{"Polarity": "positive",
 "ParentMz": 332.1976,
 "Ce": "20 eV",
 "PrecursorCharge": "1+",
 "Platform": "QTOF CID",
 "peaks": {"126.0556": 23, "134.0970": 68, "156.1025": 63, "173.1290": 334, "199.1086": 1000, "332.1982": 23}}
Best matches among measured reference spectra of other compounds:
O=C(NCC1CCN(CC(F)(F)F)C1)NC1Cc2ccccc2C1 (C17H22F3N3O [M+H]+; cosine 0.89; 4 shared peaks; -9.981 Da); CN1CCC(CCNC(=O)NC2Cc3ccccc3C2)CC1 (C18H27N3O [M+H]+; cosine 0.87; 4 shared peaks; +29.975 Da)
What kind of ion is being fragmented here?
[M+H]+
Which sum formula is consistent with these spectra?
C18H25N3O3
Which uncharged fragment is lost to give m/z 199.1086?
C9H11N
Which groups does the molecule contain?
amide; urea; benzene ring
Structure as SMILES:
CN(C)C(=O)C1CCC(CNC(=O)NC2Cc3ccccc3C2)O1
